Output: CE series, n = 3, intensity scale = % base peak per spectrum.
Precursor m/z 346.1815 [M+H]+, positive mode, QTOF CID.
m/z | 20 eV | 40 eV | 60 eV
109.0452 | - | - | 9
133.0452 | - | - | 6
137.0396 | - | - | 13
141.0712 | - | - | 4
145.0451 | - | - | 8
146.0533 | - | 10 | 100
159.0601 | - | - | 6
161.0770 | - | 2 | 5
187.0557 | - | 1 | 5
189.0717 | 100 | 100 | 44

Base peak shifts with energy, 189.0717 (C12H10FO+) first, then 146.0533 (C10H7F+) at the top of the ramp.
Formula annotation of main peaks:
189.0717 C12H10FO+, 146.0533 C10H7F+
Assigned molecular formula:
C20H24FNO3
Proposed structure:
Cc1cc(F)ccc1-c1ccc(CN2CCCC(CCC(=O)O)C2)o1
